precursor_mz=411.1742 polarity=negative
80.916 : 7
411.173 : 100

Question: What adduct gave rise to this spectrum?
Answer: [M+Cl]-
Question: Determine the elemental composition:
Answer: C22H29FO4
Question: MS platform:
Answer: Orbitrap ID-X
Question: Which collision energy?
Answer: NCE 15/20/60 merged
